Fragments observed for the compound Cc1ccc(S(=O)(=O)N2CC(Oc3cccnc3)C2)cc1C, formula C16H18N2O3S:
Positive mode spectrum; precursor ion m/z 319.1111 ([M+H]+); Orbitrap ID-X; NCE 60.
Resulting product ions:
```text
	77.038 | 2
	79.054 | 21
	95.049 | 4
	96.044 | 7
	103.054 | 11
	105.069 | 100
	123.080 | 42
	133.076 | 57
	169.031 | 3
```
